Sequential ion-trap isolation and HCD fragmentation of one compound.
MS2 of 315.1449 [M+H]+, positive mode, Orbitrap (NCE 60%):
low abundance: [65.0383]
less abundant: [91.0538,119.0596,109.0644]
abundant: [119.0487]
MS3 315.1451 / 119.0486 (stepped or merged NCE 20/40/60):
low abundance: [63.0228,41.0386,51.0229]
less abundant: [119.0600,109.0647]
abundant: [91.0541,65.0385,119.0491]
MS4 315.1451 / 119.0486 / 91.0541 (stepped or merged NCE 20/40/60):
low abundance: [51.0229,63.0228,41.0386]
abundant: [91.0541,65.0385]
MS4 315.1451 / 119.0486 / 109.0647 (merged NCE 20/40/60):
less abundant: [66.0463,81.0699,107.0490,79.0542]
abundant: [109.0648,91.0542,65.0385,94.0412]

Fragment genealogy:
C16H19N4O3+, minus C8H12N4O2 gives C8H7O+, minus CO gives C7H7+
{"formula": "C16H18N4O3", "name": "N-(2-METHOXYETHYL)-3-(4-METHYLBENZAMIDO)PYRAZINE-2-CARBOXAMIDE", "smiles": "COCCNC(=O)c1nccnc1NC(=O)c1ccc(C)cc1"}
